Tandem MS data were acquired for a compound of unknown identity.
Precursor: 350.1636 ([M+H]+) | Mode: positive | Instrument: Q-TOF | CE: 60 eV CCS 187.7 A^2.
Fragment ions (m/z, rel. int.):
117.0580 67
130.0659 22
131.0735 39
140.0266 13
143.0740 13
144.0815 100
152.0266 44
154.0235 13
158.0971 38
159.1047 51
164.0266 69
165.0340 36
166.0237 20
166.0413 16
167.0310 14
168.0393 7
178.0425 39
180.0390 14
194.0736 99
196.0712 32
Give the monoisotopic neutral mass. 349.1557
Precursor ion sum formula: C18H25ClN3O2+
Identify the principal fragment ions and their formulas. 194.0736 C11H13ClN+; 178.0425 C10H9ClN+; 164.0266 C9H7ClN+; 159.1047 C11H13N+; 152.0266 C8H7ClN+; 144.0815 C10H10N+; 131.0735 C9H9N+; 117.0580 C8H7N+
Fragment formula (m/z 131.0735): C9H9N+
Which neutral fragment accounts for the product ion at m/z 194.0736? C7H12N2O2
What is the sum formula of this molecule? C18H24ClN3O2
Rings/DBs: 8
Groups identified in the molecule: amide, lactam, aniline nitrogen, benzene ring, aryl chloride
Inferred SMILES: CC1(C)CN(CC(=O)NC2CCCCNC2=O)c2cccc(Cl)c21
